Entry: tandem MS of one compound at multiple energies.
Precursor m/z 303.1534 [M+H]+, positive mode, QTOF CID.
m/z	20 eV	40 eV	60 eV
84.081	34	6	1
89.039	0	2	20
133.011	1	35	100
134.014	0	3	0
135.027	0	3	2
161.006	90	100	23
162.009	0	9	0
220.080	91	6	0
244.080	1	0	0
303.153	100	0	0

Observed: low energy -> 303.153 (C17H23N2OS+) base peak; high energy -> 133.011 (C8H5S+) base peak.
Provide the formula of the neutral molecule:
C17H22N2OS
Best-matching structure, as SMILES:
CCCN(C(=O)c1ccc2sccc2c1)C1CCNCC1
So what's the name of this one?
N-(piperidin-4-yl)-N-propyl-1-benzothiophene-5-carboxamide
